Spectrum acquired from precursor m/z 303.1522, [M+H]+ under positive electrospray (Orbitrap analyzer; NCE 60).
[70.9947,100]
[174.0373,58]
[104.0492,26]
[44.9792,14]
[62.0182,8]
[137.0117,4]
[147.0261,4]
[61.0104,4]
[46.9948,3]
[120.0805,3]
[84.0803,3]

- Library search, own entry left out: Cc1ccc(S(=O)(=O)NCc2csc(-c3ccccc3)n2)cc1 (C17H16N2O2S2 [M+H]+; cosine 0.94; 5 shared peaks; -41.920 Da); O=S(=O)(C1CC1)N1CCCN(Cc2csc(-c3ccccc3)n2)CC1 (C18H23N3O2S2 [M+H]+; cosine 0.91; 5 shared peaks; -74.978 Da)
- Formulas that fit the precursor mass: C7H20F2N8OS (+0.1 ppm), C17H22N2OS (-1.2 ppm), C14H20F2N2O3 (+2.4 ppm), C13H25ClF2O3 (-3.7 ppm), C19H23ClO (+3.9 ppm); 16 CHNOPSFCl formulas within 5 ppm
- Which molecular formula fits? C17H22N2OS
- Structural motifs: tertiary amine; benzene ring; thiazole
- Putative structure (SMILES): CN(Cc1csc(-c2ccccc2)n1)CC1CCCCO1
- Proper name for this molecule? methyl[(oxan-2-yl)methyl][(2-phenyl-1,3-thiazol-4-yl)methyl]amine
